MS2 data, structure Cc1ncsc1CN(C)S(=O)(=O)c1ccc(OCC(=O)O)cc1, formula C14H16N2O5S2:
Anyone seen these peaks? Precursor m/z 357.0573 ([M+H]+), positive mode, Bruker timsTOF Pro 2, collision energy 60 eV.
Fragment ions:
>30%: m/z 113.030
5-30%: m/z 77.039	92.026	99.014	100.022	109.029	112.022	115.026	127.033	141.048
<5%: m/z 72.003	80.050	81.034	93.034	105.034	151.040
